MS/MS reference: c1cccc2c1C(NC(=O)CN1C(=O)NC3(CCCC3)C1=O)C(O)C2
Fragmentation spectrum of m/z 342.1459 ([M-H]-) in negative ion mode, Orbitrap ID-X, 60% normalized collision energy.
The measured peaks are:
strong (>30%): 41.9982 [CNO-] 153.0666 [C7H9N2O2-]
medium (5-30%): 167.0823 [C8H11N2O2-] 210.0882 [C9H12N3O3-]
